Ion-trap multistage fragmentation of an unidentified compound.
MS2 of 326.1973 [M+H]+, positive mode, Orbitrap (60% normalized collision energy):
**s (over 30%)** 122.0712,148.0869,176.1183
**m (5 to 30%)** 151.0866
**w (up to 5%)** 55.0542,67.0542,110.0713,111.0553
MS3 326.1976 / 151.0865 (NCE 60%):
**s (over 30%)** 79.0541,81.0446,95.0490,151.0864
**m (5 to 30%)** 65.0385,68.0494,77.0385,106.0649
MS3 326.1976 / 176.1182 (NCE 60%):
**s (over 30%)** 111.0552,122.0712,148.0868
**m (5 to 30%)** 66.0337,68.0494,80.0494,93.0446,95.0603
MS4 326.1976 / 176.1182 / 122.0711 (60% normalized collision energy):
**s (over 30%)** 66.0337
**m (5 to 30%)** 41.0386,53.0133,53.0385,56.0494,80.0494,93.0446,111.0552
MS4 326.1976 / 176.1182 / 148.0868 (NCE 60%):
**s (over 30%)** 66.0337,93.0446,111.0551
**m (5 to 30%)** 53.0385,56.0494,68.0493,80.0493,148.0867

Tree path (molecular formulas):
C18H24N5O+, minus C10H13N3 gives C8H11N2O+
C18H24N5O+, minus C8H10N2O gives C10H14N3+, minus C4H6 gives C6H8N3+
C18H24N5O+, minus C8H10N2O gives C10H14N3+, minus C2H4 gives C8H10N3+
What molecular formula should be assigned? C18H23N5O. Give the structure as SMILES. Cc1ccnc(N2CCC(n3nc4c(cc3=O)CCCC4)CC2)n1.
